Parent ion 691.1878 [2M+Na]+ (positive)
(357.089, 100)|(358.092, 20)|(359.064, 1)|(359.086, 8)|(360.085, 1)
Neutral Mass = 334.0987
Formula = C16H18N2O4S
Instrument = Bruker timsTOF Pro 2
Collision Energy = 20 eV
Ccs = 267.1
